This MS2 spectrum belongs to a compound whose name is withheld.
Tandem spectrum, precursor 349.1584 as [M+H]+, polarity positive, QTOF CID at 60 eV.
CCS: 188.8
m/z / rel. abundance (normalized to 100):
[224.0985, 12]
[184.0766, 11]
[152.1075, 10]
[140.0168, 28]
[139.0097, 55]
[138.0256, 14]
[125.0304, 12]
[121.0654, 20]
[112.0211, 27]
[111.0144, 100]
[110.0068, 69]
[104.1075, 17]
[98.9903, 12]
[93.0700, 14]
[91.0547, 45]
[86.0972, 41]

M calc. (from [M+H]+): 349.1584 - 1.0073 = 348.1511 Da
formula_candidates=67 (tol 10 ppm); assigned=C18H24N2O3S; error=+1.0 ppm; rdbe=8
Identify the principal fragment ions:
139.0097 C6H5NOS+, loss of C12H20NO2
121.0654 C8H9O+, loss of C10H16N2O2S
111.0144 C5H5NS+, loss of C13H20NO3
110.0068 C5H4NS+, loss of C13H21NO3
104.1075 C5H14NO+, loss of C13H11NO2S
91.0547 C7H7+, loss of C11H18N2O3S
86.0972 C5H12N+, loss of C13H13NO3S
Output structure C(C(=O)N(CC)C(C)CO)c1csc(COc2ccc(C)cc2)n1, formula C18H24N2O3S.
Why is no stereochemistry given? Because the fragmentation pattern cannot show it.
